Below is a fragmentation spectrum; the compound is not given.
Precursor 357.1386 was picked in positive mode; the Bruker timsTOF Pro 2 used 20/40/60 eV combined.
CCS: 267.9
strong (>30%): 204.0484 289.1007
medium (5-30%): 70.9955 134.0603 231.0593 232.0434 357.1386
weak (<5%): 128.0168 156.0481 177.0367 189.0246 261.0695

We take [M+H]+, so the intact neutral weighs 357.1386 - 1.0073 = 356.1313 Da.
84 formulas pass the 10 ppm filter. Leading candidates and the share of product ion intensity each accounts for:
C11H20N10S2 -0.2 ppm, 100%
C12H26Cl2N6S -1.0 ppm, 100%
C18H20N4O2S +1.8 ppm, 100%
Explained-intensity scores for C18H20N4O2S and C11H20N10S2 are indistinguishable; the molecular formula is C18H20N4O2S (+1.8 ppm, RDBE 11).
Explained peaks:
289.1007 C15H17N2O2S+, loss of C3H4N2
261.0695 C13H13N2O2S+, loss of C5H8N2
232.0434 C12H10NO2S+, loss of C6H11N3
231.0593 C12H11N2OS+, loss of C6H10N2O
204.0484 C11H10NOS+, loss of C7H11N3O
Pieces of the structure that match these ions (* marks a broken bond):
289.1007 *CCCNC(=O)Cc1csc(-c2ccc(OC)cc2)n1
261.0695 *CNC(=O)Cc1csc(-c2ccc(OC)cc2)n1
232.0434 *C(=O)Cc1csc(-c2ccc(OC)cc2)n1
231.0593 *CNC(=O)Cc1csc(-c2ccc(*)cc2)n1
We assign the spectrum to N-[3-(1H-imidazol-1-yl)propyl]-2-[2-(4-methoxyphenyl)-1,3-thiazol-4-yl]acetamide, formula C18H20N4O2S, SMILES COc1ccc(-c2nc(CC(=O)NCCCn3ccnc3)cs2)cc1.
